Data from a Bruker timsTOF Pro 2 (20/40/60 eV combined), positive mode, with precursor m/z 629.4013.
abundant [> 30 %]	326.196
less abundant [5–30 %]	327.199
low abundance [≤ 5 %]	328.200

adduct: [2M+Na]+
formula: C16H25N5O
